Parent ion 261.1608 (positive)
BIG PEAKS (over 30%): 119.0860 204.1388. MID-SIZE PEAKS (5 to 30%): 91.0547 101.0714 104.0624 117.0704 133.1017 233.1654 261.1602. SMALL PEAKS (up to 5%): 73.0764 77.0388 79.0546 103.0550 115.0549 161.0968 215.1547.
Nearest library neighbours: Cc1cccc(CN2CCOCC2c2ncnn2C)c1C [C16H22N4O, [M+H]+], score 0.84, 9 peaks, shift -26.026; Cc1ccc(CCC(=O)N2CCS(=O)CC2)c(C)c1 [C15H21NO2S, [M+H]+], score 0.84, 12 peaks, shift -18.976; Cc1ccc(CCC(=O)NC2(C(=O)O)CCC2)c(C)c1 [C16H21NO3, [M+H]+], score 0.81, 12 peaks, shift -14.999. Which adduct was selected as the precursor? [M+H]+. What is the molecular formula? C15H20N2O2. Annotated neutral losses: CO (carbon monoxide) to 233.1654. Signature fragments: 91.0547 = benzyl/tropylium, 77.0388 = phenyl. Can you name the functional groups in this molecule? amide; lactam; benzene ring; piperazine. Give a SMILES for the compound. Cc1ccc(CCC(=O)N2CCNC(=O)C2)c(C)c1. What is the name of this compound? 4-[3-(2,4-dimethylphenyl)propanoyl]piperazin-2-one. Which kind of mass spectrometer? Bruker timsTOF Pro 2. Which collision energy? 20/40/60 eV combined.
